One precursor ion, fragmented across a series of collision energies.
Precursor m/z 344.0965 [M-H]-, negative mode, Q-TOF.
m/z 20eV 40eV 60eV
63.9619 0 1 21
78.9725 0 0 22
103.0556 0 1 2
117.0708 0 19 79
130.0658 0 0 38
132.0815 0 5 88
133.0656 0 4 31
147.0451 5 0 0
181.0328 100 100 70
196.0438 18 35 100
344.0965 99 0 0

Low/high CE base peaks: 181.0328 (C9H9O2S-) / 196.0438 (C9H10NO2S-).
1. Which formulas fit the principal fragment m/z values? 196.0438 C9H10NO2S-; 181.0328 C9H9O2S-; 133.0656 C9H9O-; 132.0815 C9H10N-; 130.0658 C9H8N-; 117.0708 C9H9-; 78.9725 HNO2S-; 63.9619 O2S-
2. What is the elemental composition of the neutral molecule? C18H19NO4S
3. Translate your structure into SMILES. O=C(O)C(Cc1ccccc1)NS(=O)(=O)c1ccc2c(c1)CCC2
